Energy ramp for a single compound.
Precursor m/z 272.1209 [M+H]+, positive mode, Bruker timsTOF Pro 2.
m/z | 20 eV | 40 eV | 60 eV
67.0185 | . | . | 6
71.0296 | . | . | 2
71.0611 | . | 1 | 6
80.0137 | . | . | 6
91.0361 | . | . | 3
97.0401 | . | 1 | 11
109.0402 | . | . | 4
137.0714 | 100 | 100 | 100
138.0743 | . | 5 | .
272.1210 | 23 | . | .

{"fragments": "137.0714 C7H9N2O+, 97.0401 C4H5N2O+", "formula": "C12H15F2N3O2", "smiles": "C1C(C(=O)NCc2cc3n(n2)CCCO3)C1C(F)F"}
